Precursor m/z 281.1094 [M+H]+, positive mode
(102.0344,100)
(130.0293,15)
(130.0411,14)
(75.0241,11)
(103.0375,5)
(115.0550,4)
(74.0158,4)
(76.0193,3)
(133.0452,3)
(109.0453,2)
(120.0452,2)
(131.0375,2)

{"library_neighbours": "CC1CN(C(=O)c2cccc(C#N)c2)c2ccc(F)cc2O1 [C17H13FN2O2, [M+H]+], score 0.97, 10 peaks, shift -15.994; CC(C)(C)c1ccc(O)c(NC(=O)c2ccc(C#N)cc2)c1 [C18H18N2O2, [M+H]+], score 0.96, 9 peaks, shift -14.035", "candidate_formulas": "C17H13FN2O (+3.3 ppm), C20H12N2 (+7.4 ppm), C14H17FN2OS (-8.7 ppm); 31 CHNOPSFCl formulas within 10 ppm", "formula": "C17H13FN2O", "smiles": "N#Cc1ccc(C(=O)N2CCc3cccc(F)c3C2)cc1", "instrument": "Bruker timsTOF Pro 2", "collision_energy": "60 eV", "ccs": "168.2"}
